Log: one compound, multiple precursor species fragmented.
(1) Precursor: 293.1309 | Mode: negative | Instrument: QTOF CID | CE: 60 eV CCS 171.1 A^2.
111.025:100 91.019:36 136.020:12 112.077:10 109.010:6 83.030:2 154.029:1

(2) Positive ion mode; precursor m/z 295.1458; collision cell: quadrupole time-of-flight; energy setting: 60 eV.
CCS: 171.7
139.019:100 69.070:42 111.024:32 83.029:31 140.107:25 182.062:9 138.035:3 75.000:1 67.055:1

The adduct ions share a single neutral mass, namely 294.1382 from 293.1309 as [M-H]-, 294.1385 from 295.1458 as [M+H]+.
FORMULA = C15H19FN2O3
FRAGMENTS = from the [M-H]- precursor, 136.020 C7H3FNO-; 112.077 C6H10NO-; 111.025 C6H4FO-; 109.010 C6H2FO-; 91.019 C6H3O-
SMILES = O=C(NCCNC(=O)C1CCCC1)c1cc(F)ccc1O
